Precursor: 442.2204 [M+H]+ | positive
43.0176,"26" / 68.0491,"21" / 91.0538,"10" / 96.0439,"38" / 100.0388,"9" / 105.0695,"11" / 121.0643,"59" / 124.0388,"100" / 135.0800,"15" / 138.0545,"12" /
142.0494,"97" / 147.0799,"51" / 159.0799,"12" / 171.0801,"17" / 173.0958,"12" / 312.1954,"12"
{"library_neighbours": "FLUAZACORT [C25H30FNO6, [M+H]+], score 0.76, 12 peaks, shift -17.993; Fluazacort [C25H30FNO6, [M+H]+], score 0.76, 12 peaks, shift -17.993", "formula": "C25H31NO6", "fragments": "171.0801 C12H11O+; 147.0799 C10H11O+; 142.0494 C6H8NO3+; 124.0388 C6H6NO2+; 121.0643 C8H9O+; 96.0439 C5H6NO+; 68.0491 C4H6N+; 43.0176 C2H3O+", "class": "Steroids and steroid derivatives / Pregnane steroids", "name": "Deflazacort", "smiles": "CC(=O)OCC(=O)C12N=C(C)OC1CC1C3CCC4=CC(=O)C=CC4(C)C3C(O)CC12C", "instrument": "Orbitrap ID-X", "collision_energy": "60% (normalized)"}
